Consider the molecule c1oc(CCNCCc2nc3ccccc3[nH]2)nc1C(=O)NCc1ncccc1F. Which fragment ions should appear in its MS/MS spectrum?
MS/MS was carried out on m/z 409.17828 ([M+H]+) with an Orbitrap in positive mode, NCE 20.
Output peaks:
**+++ [>30%]** 162.10249 [C9H12N3+] 174.10266 [C10H12N3+]
**++ [5-30%]** 133.07593 [C8H9N2+] 145.07600 [C9H9N2+] 248.08301 [C12H11FN3O2+] 277.10968 [C13H14FN4O2+] 409.17813 [C21H22FN6O2+]
**+ [<5%]** 230.07256 [C12H9FN3O+]
